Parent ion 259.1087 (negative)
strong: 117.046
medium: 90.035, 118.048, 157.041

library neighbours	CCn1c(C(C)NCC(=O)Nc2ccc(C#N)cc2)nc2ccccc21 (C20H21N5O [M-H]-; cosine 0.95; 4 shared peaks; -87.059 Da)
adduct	[M-H]-
formula	C14H16N2O3
precursor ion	C14H15N2O3-
fragments	157.041 C9H5N2O-, 117.046 C7H5N2-, 90.035 C6H4N-
smiles	CC(C)(CC(=O)O)CC(=O)Nc1cccc(C#N)c1
instrument	Bruker timsTOF Pro 2
collision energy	60 eV
ccs	161.4
